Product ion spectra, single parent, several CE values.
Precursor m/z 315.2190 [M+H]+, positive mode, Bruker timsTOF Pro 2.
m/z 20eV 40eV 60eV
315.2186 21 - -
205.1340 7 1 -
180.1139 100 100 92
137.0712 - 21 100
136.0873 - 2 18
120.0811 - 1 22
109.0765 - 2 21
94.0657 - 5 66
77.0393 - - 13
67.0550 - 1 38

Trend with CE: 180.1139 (C9H14N3O+) dominant early, 137.0712 (C7H9N2O+) dominant late.
Main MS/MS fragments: 180.1139 C9H14N3O+, 137.0712 C7H9N2O+, 136.0873 C7H10N3+, 120.0811 C8H10N+, 109.0765 C6H9N2+, 94.0657 C6H8N+, 77.0393 C6H5+, 67.0550 C5H7+. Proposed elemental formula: C18H26N4O. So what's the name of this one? 4-cyano-N-{2-[ethyl(2-methylphenyl)amino]ethyl}piperidine-1-carboxamide. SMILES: CCN(CCNC(=O)N1CCC(C#N)CC1)c1ccccc1C.
